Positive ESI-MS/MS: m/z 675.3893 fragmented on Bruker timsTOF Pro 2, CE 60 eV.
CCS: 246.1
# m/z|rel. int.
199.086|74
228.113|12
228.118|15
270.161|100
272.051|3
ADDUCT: [2M+H]+
NEUTRAL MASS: 337.1903
FORMULA: C19H23N5O
SMILES: CC(CNC(=O)c1cc(N(C)C)nc2ccccc12)Cn1ccnc1
NAME: 2-(dimethylamino)-N-[3-(1H-imidazol-1-yl)-2-methylpropyl]quinoline-4-carboxamide
